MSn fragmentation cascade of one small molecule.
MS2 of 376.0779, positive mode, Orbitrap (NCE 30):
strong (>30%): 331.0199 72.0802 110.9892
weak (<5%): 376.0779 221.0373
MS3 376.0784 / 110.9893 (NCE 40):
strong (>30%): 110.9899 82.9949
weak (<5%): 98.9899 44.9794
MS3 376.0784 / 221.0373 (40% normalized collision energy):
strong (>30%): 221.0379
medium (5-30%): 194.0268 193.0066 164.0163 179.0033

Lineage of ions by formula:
C17H18N3O3S2+, minus C12H15N3O2S gives C5H3OS+
C17H18N3O3S2+, minus C7H9NOS gives C10H9N2O2S+
adduct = [M+H]+
formula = C17H17N3O3S2
smiles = CN(C)CCN(C(=O)c1cccs1)c1nc2cc3c(cc2s1)OCO3
